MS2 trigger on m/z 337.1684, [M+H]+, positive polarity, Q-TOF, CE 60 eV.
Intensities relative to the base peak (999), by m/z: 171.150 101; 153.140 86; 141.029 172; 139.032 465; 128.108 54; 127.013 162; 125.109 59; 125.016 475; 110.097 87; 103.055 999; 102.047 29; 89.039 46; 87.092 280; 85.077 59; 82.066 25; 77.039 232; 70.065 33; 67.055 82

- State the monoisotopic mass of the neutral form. 336.1605
- Which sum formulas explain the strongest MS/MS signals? 139.032 C8H8Cl+, 125.016 C7H6Cl+, 103.055 C8H7+
- Identify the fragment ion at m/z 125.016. C7H6Cl+
- What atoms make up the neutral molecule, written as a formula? C18H25ClN2O2
- Hydrogen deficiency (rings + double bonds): 7
- Functional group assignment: amide, alcohol, tertiary amine, benzene ring, piperazine, aryl chloride
- Annotated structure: O=C(CCc1ccccc1Cl)N1CCN(C2CCCC2O)CC1
